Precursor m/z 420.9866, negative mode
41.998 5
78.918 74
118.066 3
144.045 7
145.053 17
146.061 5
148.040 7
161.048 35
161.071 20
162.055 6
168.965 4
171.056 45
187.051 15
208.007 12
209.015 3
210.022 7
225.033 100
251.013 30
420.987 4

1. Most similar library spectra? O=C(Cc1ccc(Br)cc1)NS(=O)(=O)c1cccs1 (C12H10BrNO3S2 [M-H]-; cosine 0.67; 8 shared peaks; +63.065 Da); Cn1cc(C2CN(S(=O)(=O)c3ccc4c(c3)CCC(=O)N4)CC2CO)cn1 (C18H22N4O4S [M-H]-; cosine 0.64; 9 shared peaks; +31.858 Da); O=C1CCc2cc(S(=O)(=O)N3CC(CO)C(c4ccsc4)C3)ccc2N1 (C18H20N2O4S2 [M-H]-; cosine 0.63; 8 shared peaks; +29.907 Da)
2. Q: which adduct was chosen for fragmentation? [M-H]-
3. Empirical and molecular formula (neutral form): C17H15BrN2O4S
4. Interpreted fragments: 251.013 C10H7N2O4S-; 225.033 C9H9N2O3S-; 210.022 C9H8NO3S-; 208.007 C9H6NO3S-; 145.053 C9H7NO-; 144.045 C9H6NO-; 78.918 Br-; 41.998 CNO-
5. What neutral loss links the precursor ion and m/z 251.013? C7H7Br
6. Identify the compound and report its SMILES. O=S(=O)(NC(=O)Cc1ccc(Br)cc1)c1ccc2c(c1)CCC(=O)N2
7. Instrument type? Orbitrap ID-X
8. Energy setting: NCE 45%
